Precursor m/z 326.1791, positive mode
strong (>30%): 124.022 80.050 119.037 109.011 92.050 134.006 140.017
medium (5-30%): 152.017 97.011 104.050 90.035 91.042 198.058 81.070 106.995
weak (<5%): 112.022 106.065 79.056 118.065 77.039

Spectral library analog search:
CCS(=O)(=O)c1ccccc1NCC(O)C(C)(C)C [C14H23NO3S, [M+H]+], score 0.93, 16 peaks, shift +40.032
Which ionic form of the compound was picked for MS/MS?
[M+H]+
Monoisotopic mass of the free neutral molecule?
325.1712
From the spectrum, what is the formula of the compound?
C17H27NO3S
Fragmentation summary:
152.017 C7H6NOS+; 140.017 C6H6NOS+; 134.006 C7H4NS+; 124.022 C6H6NS+; 109.011 C6H5S+; 97.011 C5H5S+; 92.050 C6H6N+; 80.050 C5H6N+
Q: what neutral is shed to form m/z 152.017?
C10H22O2
Report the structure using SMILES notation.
CCS(=O)(=O)c1ccccc1NCC1CCOC1C(C)(C)C
Which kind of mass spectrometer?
Bruker timsTOF Pro 2
CE:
60 eV
CCS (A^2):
175.4
